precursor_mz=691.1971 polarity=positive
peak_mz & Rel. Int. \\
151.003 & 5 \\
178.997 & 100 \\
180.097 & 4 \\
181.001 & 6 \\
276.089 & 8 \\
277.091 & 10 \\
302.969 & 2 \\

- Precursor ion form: [2M+H]+
- Molecular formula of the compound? C17H16FN3O2S
- Annotated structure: O=C(c1cc2cc(F)ccc2s1)N1CCCCCC1c1ncon1
- Which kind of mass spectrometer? Bruker timsTOF Pro 2
- Collision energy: 60 eV
- Collision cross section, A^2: 238.6
